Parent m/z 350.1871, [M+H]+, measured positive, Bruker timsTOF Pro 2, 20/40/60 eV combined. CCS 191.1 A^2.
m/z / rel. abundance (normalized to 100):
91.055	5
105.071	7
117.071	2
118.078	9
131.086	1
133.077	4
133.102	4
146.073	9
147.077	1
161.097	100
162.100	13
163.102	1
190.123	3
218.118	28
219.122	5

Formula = C21H23N3O2
Smiles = CC(C)(C)c1ccc(C(=O)NCC(=O)Nc2ccccc2CC#N)cc1
Name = 2-[(4-tert-butylphenyl)formamido]-N-[2-(cyanomethyl)phenyl]acetamide
